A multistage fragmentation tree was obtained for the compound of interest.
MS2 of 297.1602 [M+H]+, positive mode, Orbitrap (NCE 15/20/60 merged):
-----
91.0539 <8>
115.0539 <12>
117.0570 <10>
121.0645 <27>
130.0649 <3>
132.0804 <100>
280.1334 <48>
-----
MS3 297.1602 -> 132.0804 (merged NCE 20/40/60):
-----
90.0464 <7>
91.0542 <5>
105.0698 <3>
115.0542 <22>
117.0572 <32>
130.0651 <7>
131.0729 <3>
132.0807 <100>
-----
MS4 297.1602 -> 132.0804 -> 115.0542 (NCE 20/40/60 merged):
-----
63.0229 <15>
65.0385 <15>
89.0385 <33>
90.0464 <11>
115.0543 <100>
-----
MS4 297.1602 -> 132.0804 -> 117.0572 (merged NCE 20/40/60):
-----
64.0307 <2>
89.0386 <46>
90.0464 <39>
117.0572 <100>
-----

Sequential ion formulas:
C18H21N2O2+ -(C9H11NO2)-> C9H10N+ -(H3N)-> C9H7+
C18H21N2O2+ -(C9H11NO2)-> C9H10N+ -(CH3)-> C8H7N+
FORMULA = C18H20N2O2
SMILES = COc1cccc(CC(=O)NC2Cc3ccccc3C2N)c1
